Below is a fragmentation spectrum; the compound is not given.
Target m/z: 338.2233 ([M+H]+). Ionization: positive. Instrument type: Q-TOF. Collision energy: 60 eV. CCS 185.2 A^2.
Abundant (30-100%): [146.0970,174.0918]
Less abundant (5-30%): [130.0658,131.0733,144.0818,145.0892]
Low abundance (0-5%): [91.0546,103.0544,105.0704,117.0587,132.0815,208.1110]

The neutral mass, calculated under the [M+H]+ assumption, is 338.2233 - 1.0073 = 337.2160 Da.
Neutral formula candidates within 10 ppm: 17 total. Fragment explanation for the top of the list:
C18H28FN3O2 -1.6 ppm, 99%
C21H27N3O +1.8 ppm, 99%
C19H32NO2P -3.1 ppm, 99%
C18H31N3OS -8.2 ppm, 99%
Rather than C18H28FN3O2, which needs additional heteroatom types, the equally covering C21H27N3O is selected (+1.8 ppm, RDBE 10).
Fragment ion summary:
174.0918 C11H12NO+, loss of C10H16N2
146.0970 C10H12N+, loss of C11H16N2O
145.0892 C10H11N+, loss of C11H17N2O
144.0818 C10H10N+, loss of C11H18N2O
132.0815 C9H10N+, loss of C12H18N2O
131.0733 C9H9N+, loss of C12H19N2O
130.0658 C9H8N+, loss of C12H20N2O
These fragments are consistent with 6-({[2-(dimethylamino)-2-phenylethyl]amino}methyl)-1-methyl-1,2,3,4-tetrahydroquinolin-2-one, C21H27N3O (CN1C(=O)CCc2cc(CNCC(c3ccccc3)N(C)C)ccc21).
